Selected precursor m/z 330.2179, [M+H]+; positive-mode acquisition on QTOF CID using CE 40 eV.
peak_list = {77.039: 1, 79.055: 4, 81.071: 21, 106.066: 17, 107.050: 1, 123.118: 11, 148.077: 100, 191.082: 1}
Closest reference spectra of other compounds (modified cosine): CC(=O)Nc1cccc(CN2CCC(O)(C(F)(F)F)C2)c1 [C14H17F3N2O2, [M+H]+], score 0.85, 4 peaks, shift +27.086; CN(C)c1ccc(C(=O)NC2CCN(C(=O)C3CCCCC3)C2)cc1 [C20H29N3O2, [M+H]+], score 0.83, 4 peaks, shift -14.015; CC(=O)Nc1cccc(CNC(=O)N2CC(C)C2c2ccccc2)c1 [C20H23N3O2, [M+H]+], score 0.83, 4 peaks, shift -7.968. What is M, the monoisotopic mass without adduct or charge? 329.2103. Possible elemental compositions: C11H29ClFN7O (0.0 ppm), C19H27N3O2 (+0.9 ppm), C12H27N9S (-1.2 ppm), C16H28FN3O3 (-2.6 ppm); 19 CHNOPSFCl formulas within 10 ppm. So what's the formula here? C19H27N3O2. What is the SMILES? CC(=O)Nc1cccc(CNC(=O)NC(C)C2CC3CCC2C3)c1. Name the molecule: N-[3-({[(1-{bicyclo[2.2.1]heptan-2-yl}ethyl)carbamoyl]amino}methyl)phenyl]acetamide.
